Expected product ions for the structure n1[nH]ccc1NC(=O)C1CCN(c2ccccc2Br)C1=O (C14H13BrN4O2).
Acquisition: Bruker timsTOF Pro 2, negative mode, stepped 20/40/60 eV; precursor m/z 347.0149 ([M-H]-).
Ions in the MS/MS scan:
78.9190 46 Br-
82.0410 21 C3H4N3-
108.0207 96 C4H2N3O-
237.9882 2 C10H9BrNO-
347.0153 100 C14H12BrN4O2-
